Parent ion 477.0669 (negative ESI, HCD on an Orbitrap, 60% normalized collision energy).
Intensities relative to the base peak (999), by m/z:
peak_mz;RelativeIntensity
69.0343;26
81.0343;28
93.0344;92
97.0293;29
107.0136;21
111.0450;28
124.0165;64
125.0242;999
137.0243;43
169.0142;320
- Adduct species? [M-H]-
- Monoisotopic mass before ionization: 478.0747
- Looking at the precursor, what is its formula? C21H17O13-
- What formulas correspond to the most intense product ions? 169.0142 C7H5O5-; 137.0243 C7H5O3-; 125.0242 C6H5O3-; 124.0165 C6H4O3-; 93.0344 C6H5O-
- Any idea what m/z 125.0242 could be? C6H5O3-
- From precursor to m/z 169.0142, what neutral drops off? C14H12O8
- Which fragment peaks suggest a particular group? 169.0142 = gallate
- What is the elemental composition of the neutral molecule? C21H18O13
- Compute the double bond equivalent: 13
- Name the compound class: Benzene and substituted derivatives / Benzoic acids and derivatives
- Metabolite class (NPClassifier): Shikimates and Phenylpropanoids; Phenolic acids (C6-C1); Gallotannins
- Functional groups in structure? carboxylic acid, ester, phenol, alcohol, benzene ring
- Exam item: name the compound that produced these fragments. 3,4-Di-o-galloylshikimicacid
- Structural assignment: O=C(O)C1=CC(O)C(OC(=O)c2cc(O)c(O)c(O)c2)C(OC(=O)c2cc(O)c(O)c(O)c2)C1
- In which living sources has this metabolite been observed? Castanopsis sieboldii, Castanopsis cuspidata
